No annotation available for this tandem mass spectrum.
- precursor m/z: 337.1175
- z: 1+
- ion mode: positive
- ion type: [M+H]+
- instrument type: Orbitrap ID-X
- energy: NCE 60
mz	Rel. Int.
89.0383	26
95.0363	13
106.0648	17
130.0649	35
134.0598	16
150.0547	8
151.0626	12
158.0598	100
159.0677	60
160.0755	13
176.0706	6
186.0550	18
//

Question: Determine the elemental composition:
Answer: C19H16N2O4
Question: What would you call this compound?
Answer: CeMMEC13
Question: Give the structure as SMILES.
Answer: Cn1c(=O)cc(C(=O)Nc2ccc3c(c2)OCCO3)c2ccccc21
